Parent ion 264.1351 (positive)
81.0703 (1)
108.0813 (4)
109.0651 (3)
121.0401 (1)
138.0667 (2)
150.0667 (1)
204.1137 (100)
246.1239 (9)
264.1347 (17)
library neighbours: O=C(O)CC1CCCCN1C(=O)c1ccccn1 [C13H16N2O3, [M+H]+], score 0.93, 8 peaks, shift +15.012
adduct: [M+H]+
formula: C13H17N3O3
fragments: 246.1239 C13H16N3O2+, 204.1137 C11H14N3O+, 108.0813 C7H10N+
rdbe: 7
smiles: Cc1ccc(C(=O)N2CCCCC2CC(=O)O)nn1
instrument: Bruker timsTOF Pro 2
collision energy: 20 eV
ccs: 157.4
